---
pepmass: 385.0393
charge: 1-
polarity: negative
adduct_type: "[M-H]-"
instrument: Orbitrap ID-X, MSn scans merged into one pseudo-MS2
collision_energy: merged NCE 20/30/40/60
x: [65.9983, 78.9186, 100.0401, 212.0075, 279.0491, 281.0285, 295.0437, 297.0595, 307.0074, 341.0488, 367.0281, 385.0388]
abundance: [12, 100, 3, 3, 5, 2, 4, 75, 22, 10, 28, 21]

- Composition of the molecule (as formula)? C15H19BrN2O5
- Molecular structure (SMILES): Cc1cc(C)c(NC(=O)CN(CC(=O)O)CC(=O)O)c(C)c1Br
- Identified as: Mebrofenin
